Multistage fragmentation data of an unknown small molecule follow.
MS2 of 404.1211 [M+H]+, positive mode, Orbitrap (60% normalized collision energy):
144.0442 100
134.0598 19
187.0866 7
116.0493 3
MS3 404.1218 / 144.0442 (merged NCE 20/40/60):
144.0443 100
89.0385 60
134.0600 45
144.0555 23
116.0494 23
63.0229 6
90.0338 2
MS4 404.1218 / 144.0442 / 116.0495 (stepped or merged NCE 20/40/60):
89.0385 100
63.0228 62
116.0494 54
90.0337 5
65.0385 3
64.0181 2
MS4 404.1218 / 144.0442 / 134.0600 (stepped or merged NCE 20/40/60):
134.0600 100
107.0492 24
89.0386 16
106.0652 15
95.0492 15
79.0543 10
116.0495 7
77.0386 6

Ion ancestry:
C20H17F3N3O3+, minus C11H11F3N2O2 gives C9H6NO+, minus CO gives C8H6N+
{"formula": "C20H16F3N3O3", "smiles": "O=C1NCCN(C(=O)c2ccc3cc[nH]c3c2)C1c1ccc(OC(F)(F)F)cc1"}
